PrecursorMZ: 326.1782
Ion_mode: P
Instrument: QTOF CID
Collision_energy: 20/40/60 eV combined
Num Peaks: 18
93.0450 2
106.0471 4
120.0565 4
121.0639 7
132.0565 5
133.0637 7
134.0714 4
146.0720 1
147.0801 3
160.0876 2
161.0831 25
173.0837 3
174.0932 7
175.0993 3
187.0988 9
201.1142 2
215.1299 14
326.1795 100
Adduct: [M+H]+
Fragments: 215.1299 C12H15N4+, 187.0988 C10H11N4+, 175.0993 C9H11N4+, 161.0831 C8H9N4+, 134.0714 C7H8N3+, 133.0637 C7H7N3+, 132.0565 C7H6N3+, 120.0565 C6H6N3+
Formula: C18H20FN5
Rdbe: 11
Smiles: Cc1nc(N2CCC(Nc3ccccc3F)CC2)c2cc[nH]c2n1
